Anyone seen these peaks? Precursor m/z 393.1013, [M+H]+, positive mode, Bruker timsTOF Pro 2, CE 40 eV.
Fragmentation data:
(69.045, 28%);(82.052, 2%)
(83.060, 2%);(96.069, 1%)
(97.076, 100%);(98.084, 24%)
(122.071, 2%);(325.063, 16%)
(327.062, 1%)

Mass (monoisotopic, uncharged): 392.0930. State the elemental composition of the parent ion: C15H17F4N4O2S+. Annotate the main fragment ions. 98.084 C5H10N2+; 97.076 C5H9N2+; 69.045 C3H5N2+. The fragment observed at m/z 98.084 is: C5H10N2+. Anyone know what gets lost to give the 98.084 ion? C10H7F4N2O2S. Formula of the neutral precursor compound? C15H16F4N4O2S. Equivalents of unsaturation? 8. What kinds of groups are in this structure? tertiary amine; sulfonamide; benzene ring; piperazine; imidazole; trifluoromethyl; aryl fluoride. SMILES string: CN1CCN(S(=O)(=O)c2cc(C(F)(F)F)ccc2F)CC1c1ncc[nH]1.
